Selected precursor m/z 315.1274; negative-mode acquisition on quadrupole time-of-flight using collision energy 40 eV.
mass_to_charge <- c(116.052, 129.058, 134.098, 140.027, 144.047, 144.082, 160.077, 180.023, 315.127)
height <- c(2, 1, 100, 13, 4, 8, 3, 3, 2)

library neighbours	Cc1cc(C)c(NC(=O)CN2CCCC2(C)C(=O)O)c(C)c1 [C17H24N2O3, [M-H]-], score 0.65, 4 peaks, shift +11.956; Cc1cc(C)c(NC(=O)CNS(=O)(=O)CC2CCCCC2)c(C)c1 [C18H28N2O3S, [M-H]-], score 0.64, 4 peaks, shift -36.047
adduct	[M-H]-
formula	C18H21ClN2O
rdbe	9
name	2-[(3-chloro-2-methylphenyl)amino]-N-(2-ethyl-6-methylphenyl)acetamide
smiles	CCc1cccc(C)c1NC(=O)CNc1cccc(Cl)c1C
